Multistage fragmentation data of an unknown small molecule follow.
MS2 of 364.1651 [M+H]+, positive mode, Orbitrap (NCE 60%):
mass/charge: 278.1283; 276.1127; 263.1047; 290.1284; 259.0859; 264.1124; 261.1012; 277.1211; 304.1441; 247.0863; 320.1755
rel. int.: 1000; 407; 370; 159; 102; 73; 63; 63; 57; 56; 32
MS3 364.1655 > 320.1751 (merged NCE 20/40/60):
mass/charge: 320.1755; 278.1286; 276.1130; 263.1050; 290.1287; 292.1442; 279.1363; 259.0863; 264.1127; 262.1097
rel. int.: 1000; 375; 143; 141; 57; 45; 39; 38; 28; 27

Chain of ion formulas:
C21H22N3O3+ -(CO2)-> C20H22N3O+
Elemental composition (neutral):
C21H21N3O3
Class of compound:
Quinolines and derivatives / Quinoline carboxylic acids
Structure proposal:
CNc1ncc(-c2ccc3c(=O)c(C(=O)O)cn(C4CC4)c3c2C)cc1C
Compound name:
Ozenoxacin
